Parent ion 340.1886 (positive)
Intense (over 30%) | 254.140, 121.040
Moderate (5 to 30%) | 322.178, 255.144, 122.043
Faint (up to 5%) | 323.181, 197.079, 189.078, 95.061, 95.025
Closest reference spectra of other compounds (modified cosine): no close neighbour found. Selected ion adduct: [M+H]+. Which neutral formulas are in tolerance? C17H21N7O (+1.7 ppm), C13H29N3O5S (-4.3 ppm), C13H27ClFN5O2 (-7.1 ppm), C19H30ClNS (+7.6 ppm); 34 CHNOPSFCl formulas within 10 ppm. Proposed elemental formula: C17H21N7O. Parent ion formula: C17H22N7O+. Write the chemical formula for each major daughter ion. 322.178 C17H20N7+, 254.140 C14H16N5+, 189.078 C9H9N4O+, 121.040 C6H5N2O+, 95.061 C5H7N2+. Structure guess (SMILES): O=C(Nc1cc(C2CCCC2)[nH]n1)c1ccn(CCn2cccn2)n1. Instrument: Bruker timsTOF Pro 2. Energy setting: 40 eV. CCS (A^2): 189.4.
